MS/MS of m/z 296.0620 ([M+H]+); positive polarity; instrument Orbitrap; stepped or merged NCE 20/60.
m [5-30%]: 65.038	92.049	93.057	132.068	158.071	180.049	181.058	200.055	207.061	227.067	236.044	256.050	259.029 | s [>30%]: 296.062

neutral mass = 295.0544
precursor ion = C11H8F6N3+
fragments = 259.029 C11H4F5N2+; 227.067 C10H8F3N3+; 158.071 C9H8N3+; 93.057 C6H7N+; 92.049 C6H6N+
formula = C11H7F6N3
rdbe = 7
class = Organoheterocyclic compounds > Azoles > Pyrazoles
groups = aniline nitrogen, benzene ring, pyrazole, trifluoromethyl
smiles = Nc1ccc(-n2nc(C(F)(F)F)cc2C(F)(F)F)cc1
